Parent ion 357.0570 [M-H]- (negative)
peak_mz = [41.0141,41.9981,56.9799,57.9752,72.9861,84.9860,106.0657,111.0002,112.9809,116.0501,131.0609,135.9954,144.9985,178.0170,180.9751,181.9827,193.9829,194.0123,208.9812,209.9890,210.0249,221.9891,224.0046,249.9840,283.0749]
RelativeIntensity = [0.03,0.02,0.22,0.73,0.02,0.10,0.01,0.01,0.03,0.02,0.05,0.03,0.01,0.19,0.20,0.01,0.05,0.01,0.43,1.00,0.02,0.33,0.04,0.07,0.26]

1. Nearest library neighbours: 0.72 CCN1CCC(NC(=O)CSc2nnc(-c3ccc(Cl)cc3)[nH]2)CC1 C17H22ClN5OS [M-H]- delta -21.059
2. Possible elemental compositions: C13H20ClFO6S (-2.9 ppm), C17H15ClN4OS (-3.4 ppm), C23H12F2S (+4.2 ppm); 72 CHNOPSFCl formulas within 5 ppm
3. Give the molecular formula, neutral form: C17H15ClN4OS
4. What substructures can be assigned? amide; thioether; benzene ring; aryl chloride
5. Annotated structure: Cc1ccccc1NC(=O)CSc1n[nH]c(-c2ccc(Cl)cc2)n1
6. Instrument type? Orbitrap ID-X
7. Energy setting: NCE 60%
